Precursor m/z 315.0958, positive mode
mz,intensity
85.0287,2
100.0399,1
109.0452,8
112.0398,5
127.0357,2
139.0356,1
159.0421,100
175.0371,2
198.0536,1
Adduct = [M+H]+
Neutral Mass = 314.0878
Formula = C14H13F3N2O3
Smiles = Cc1cc(OCC(=O)NCc2ccc(C(F)(F)F)cc2)no1
Name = 2-[(5-methyl-1,2-oxazol-3-yl)oxy]-N-{[4-(trifluoromethyl)phenyl]methyl}acetamide
Instrument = Bruker timsTOF Pro 2
Collision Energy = 40 eV
Ccs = 170.5
